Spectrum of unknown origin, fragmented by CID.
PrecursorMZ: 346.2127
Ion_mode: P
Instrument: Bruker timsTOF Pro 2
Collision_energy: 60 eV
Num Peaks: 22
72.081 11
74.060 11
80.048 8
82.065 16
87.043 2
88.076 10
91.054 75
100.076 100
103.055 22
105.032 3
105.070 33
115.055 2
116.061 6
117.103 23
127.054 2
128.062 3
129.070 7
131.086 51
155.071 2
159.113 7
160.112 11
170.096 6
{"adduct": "[M+H]+", "formula": "C19H27N3O3", "smiles": "CC(=O)NCC1CN(C(=O)C2(c3ccccc3)CCNCC2)CCO1", "name": "N-{[4-(4-phenylpiperidine-4-carbonyl)morpholin-2-yl]methyl}acetamide"}
